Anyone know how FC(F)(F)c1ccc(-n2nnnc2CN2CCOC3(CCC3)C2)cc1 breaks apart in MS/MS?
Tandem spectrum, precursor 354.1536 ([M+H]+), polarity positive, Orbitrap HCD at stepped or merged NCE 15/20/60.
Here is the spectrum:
s over 30%: 140.1065
m 5 to 30%: 56.0492 112.0753
w up to 5%: 110.0960
